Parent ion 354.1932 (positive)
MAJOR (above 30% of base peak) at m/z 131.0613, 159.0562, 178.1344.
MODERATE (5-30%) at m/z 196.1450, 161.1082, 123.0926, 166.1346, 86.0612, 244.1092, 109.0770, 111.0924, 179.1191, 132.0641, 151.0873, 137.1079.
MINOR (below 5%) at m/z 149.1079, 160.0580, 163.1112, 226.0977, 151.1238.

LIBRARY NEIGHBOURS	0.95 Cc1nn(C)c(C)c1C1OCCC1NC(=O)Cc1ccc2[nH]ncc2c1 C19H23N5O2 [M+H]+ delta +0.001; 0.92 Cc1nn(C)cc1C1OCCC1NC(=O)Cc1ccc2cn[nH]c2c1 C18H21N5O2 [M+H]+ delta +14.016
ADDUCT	[M+H]+
FORMULA	C19H23N5O2
SMILES	Cc1nn(C)c(C)c1C1OCCC1NC(=O)Cc1n[nH]c2ccccc12
NAME	2-(1H-indazol-3-yl)-N-[(2R,3S)-2-(1,3,5-trimethyl-1H-pyrazol-4-yl)oxolan-3-yl]acetamide
INSTRUMENT	Bruker timsTOF Pro 2
COLLISION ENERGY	40 eV
CCS	180.8
